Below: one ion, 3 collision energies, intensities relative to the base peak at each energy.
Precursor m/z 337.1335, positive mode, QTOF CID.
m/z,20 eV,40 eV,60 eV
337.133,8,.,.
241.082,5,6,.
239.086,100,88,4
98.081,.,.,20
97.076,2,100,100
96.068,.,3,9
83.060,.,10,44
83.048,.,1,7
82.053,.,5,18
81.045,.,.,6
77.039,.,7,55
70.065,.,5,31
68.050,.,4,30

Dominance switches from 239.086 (C11H15N2O2S+) to 97.076 (C5H9N2+) across the collision energy range.
Question: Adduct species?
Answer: [M+H]+
Question: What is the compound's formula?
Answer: C15H20N4O3S
Question: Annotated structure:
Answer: CCc1nc(CN2CCN(S(=O)(=O)c3ccccc3)CC2)no1
